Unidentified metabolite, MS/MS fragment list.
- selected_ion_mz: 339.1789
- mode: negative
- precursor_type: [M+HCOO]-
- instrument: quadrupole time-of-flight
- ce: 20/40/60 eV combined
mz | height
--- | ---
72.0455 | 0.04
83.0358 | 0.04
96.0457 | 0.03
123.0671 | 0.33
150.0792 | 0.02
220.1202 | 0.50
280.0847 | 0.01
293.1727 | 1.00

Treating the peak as [M+HCOO]- leaves a neutral of 339.1789 - 44.9982 = 294.1807 Da.
Filtering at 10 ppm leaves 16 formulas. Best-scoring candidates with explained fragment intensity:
C13H22N6O2 +0.9 ppm, 99%
C13H30N2OS2 +2.5 ppm, 80%
C8H23ClN10 +3.8 ppm, 82%
C11H27N4O3P -4.7 ppm, 83%
C12H26N2O6 +5.5 ppm, 97%
Assigned: C13H22N6O2; ppm error +0.9; rings + double bonds 6.
Annotated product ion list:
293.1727 C13H21N6O2-, loss of formic acid from the adduct (CH2O2)
220.1202 C10H14N5O-, loss of C4H9NO3
123.0671 C5H7N4-, loss of C9H16N2O4
83.0358 C2H3N4-, loss of C12H20N2O4
72.0455 C3H6NO-, loss of C11H17N5O3
Each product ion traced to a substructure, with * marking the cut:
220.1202 *C1(O)CCCN(Cc2nnnn2C2CC2)C1
123.0671 *Cc1nnnn1C1CC1
83.0358 *Cc1nnnn1*
72.0455 *CC(=O)NC
The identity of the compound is CNC(=O)CC1(O)CCCN(Cc2nnnn2C2CC2)C1, formula C13H22N6O2.
